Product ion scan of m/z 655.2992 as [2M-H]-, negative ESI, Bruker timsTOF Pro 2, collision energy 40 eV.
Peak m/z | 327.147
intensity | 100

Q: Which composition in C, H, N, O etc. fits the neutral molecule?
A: C17H20N4O3
Q: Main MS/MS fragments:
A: 327.147 C17H19N4O3-
